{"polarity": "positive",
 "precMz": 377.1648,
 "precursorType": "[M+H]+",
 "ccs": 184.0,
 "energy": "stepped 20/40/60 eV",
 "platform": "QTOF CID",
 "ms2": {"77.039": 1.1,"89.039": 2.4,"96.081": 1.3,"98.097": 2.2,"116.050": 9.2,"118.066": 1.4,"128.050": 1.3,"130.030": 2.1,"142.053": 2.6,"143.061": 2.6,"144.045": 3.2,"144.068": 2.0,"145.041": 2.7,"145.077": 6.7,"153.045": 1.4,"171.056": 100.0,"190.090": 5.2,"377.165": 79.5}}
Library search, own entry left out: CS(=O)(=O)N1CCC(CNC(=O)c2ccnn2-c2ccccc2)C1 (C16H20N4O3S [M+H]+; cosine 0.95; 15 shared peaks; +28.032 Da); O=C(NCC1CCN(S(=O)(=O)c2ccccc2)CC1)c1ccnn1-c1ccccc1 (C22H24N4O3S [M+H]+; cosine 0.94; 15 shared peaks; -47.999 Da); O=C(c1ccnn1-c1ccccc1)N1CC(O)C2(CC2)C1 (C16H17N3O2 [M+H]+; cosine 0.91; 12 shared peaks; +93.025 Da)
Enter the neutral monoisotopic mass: 376.1569
Possible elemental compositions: C15H25FN4O4S (-1.4 ppm), C18H24N4O3S (+1.6 ppm), C16H31Cl2FO4 (-2.2 ppm), C19H25N2O4P (+6.2 ppm); 98 CHNOPSFCl formulas within 10 ppm
Candidate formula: C18H24N4O3S
Report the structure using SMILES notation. CCS(=O)(=O)N1CCC(CNC(=O)c2ccnn2-c2ccccc2)CC1
